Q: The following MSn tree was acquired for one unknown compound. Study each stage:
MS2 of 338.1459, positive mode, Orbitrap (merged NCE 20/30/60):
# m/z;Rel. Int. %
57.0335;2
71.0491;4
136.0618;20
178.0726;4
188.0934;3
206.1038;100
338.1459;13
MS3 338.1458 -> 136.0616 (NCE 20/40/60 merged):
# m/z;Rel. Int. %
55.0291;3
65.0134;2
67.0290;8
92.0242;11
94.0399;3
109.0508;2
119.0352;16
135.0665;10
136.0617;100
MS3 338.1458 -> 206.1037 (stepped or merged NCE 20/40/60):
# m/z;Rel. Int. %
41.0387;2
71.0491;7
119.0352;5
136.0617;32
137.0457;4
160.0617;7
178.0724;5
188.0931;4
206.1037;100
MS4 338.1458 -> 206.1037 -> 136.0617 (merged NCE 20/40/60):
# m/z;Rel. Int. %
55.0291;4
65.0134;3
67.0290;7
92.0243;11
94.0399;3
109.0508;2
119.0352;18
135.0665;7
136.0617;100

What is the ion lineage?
C14H20N5O5+ -(C9H14O5)-> C5H6N5+
C14H20N5O5+ -(C5H8O4)-> C9H12N5O+ -(C4H6O)-> C5H6N5+
Question: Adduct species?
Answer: [M+H]+
Question: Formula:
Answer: C14H19N5O5
Question: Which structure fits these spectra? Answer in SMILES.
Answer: OCC1OC(n2cnc3c(NC4CCOC4)ncnc32)C(O)C1O
Question: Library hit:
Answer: Tecadenoson
